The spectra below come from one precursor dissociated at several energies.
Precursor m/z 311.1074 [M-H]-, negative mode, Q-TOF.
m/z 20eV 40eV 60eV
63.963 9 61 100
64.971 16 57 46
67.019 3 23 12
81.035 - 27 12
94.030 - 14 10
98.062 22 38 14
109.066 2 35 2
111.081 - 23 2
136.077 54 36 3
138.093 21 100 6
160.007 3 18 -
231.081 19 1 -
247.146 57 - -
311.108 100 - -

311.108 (C14H19N2O4S-) is most intense at low collision energy but is overtaken by 63.963 (O2S-) at high collision energy.
fragments: 231.081 C9H15N2O3S-; 160.007 C5H6NO3S-; 138.093 C8H12NO-; 136.077 C8H10NO-; 111.081 C7H11O-; 109.066 C7H9O-; 98.062 C5H8NO-; 94.030 C5H4NO-
formula: C14H20N2O4S
smiles: CC1CC1C(=O)N1CC(CS(=O)(=O)NCc2ccco2)C1
